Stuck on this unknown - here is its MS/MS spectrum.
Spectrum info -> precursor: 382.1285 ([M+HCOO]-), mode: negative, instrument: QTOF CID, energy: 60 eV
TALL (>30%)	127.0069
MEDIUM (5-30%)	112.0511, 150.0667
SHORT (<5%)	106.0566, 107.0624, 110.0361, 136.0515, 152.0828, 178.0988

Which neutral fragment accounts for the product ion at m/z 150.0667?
C9H13ClN2O3
Based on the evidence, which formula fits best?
C15H20ClN5O2
Index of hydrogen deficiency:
8
Groups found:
alcohol; aniline nitrogen; pyridine; aryl chloride
Please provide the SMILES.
C1C(c2n[nH]c(=O)n2CC)CC(O)C1CNc1ccc(Cl)cn1
